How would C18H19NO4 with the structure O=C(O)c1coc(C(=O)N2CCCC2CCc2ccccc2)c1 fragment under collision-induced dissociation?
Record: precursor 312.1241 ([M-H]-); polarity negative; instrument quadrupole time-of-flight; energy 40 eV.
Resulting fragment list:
91.0546:4 / 117.0340:14 / 157.0663:4 / 164.0733:4 / 170.0989:11 / 194.0967:6 / 200.1082:11 / 228.1004:100 / 268.1390:5
